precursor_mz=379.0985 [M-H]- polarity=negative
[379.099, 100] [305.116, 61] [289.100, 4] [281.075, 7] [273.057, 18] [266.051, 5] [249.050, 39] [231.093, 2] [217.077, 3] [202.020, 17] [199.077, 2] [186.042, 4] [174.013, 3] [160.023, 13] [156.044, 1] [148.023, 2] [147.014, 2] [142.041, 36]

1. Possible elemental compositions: C18H16N6O2S (+0.6 ppm), C17H27Cl2O3P (-4.5 ppm), C19H21ClO6 (+8.2 ppm); 164 CHNOPSFCl formulas within 10 ppm
2. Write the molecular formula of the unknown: C18H16N6O2S
3. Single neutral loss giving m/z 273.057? C7H6O
4. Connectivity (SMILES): c12ccccc1c1nnnn1c(SCC(=O)NCc1ccccc1OC)n2
5. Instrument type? Bruker timsTOF Pro 2
6. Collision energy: 20 eV
7. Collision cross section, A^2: 185.9
